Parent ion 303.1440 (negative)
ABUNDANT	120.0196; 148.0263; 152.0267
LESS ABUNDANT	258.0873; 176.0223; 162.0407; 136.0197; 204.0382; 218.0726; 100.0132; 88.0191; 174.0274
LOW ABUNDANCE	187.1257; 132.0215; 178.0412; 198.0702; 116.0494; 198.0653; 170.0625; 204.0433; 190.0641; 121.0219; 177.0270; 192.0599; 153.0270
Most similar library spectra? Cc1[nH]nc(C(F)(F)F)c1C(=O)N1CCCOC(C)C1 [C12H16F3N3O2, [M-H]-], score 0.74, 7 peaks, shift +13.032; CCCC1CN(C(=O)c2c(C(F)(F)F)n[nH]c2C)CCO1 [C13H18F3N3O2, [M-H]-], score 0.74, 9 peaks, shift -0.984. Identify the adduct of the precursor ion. [M-H]-. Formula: C13H19F3N4O. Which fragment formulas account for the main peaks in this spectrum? 152.0267 C6H3FN3O-, 148.0263 C5H3F3N2-, 120.0196 C5H2N3O-. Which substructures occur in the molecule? amide, tertiary amine, piperidine, pyrazole, trifluoromethyl. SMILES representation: Cc1[nH]nc(C(F)(F)F)c1C(=O)N1CCCC(N(C)C)C1. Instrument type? Bruker timsTOF Pro 2. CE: 60 eV. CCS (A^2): 165.4.
